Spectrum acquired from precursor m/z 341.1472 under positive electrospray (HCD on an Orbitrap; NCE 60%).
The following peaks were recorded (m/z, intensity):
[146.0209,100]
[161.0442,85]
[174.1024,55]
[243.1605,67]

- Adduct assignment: [M+Na]+
- Monoisotopic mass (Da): 318.1580
- Which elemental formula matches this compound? C17H22N2O4
- Peak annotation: 161.0442 C7H8NNaO2+; 146.0209 C6H5NNaO2+
- Enter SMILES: C(CCOc1ccc(N)cc1OC)Oc1ccc(N)cc1OC
